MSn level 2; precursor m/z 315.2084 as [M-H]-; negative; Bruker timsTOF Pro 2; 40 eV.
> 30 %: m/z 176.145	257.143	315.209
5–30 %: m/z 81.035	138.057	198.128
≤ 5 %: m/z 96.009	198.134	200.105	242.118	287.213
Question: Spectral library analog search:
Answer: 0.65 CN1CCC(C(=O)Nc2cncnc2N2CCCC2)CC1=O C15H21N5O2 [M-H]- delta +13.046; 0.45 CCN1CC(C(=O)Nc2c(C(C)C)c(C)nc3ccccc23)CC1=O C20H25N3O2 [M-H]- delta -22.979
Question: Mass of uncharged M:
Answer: 316.2151
Question: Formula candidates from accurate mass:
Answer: C16H29FN2O3 (-1.7 ppm), C19H28N2O2 (+1.9 ppm), C17H33O3P (-3.3 ppm), C14H29ClN6 (+4.6 ppm), C17H27F3N2 (+9.6 ppm); 12 CHNOPSFCl formulas within 10 ppm
Question: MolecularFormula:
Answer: C19H28N2O2
Question: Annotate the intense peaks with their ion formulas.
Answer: 257.143 C16H19NO2-, 198.128 C14H16N-, 176.145 C12H18N-
Question: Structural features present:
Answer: amide; lactam; benzene ring
Question: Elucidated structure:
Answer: CC(C)c1cccc(C(C)C)c1NC(=O)C1CCN(C)C(=O)C1
